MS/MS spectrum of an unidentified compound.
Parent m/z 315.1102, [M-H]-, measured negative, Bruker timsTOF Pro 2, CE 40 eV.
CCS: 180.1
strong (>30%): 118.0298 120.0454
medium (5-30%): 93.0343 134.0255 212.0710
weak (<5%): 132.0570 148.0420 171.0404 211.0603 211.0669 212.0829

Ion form [M-H]-; neutral M computed as 315.1102 + 1.0073 = 316.1175.
Filtering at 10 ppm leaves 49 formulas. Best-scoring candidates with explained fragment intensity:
C15H16N4O4 +1.0 ppm, 99%
C12H17FN4O5 -2.6 ppm, 99%
C10H17ClN8O2 +3.7 ppm, 97%
C9H17N8O3P +4.3 ppm, 99%
C15H19ClF2N2O +6.6 ppm, 99%
Rather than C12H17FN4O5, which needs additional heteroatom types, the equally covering C15H16N4O4 is selected (+1.0 ppm, RDBE 10).
Product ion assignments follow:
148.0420 C8H6NO2-, loss of C7H9N3O2
134.0255 C7H4NO2-, loss of C8H11N3O2
120.0454 C7H6NO-, loss of C8H9N3O3
118.0298 C7H4NO-, loss of C8H11N3O3
Bond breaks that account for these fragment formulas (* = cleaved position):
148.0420 *Cn1c(=O)oc2ccccc21
134.0255 *n1c(=O)oc2ccccc21
The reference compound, COCCn1ccc(NC(=O)Cn2c(=O)oc3ccccc32)n1, has the formula C15H16N4O4.
